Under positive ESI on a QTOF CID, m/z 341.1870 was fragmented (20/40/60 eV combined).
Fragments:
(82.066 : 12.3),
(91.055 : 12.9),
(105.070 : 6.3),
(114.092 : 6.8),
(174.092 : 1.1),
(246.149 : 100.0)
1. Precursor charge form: [M+H]+
2. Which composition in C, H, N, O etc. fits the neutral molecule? C20H24N2O3
3. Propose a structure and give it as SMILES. COC1CC(COc2cccnc2)N(C(=O)CCc2ccccc2)C1
